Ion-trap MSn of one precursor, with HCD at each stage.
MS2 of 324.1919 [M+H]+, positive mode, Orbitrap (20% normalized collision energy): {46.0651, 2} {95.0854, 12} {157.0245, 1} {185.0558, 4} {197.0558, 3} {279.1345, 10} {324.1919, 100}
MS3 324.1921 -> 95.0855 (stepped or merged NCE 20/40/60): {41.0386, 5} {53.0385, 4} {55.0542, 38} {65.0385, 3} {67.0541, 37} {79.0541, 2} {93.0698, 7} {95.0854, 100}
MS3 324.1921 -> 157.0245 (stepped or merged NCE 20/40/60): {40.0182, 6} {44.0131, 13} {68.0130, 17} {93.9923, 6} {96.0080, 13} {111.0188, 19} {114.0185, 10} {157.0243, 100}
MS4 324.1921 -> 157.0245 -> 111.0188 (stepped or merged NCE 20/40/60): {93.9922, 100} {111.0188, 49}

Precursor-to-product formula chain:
C16H26N3O4+ -(C9H15N3O4)-> C7H11+
C16H26N3O4+ -(C11H21N)-> C5H5N2O4+ -(CH2O2)-> C4H3N2O2+
Formula: C16H25N3O4
Can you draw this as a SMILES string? N(C)(C)CC1(CNC(=O)c2cc(C(=O)OCC)no2)CCCC1
